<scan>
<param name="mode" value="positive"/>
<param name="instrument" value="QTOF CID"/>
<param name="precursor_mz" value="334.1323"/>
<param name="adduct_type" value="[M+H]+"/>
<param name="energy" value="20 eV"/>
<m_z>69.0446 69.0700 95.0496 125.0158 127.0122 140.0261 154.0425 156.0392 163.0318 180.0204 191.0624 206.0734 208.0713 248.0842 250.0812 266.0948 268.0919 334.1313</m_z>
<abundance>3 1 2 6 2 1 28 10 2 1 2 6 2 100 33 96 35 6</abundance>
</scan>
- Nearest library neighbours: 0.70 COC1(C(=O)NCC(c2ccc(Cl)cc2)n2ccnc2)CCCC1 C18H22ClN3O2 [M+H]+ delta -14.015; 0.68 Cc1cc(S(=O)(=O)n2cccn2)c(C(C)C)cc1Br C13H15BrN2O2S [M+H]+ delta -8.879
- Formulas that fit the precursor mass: C10H19F4N5OS (+1.1 ppm), C17H20ClN3O2 (+1.9 ppm), C13H24N3O3PS (-7.7 ppm), C10H25ClFN5S2 (+7.9 ppm), C14H20FNO7 (+7.9 ppm); 59 CHNOPSFCl formulas within 10 ppm
- Based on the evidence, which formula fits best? C17H20ClN3O2
- What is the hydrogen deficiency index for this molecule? 9
- Elucidated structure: O=C(CC1(O)CCC1)NCC(c1ccc(Cl)cc1)n1ccnc1
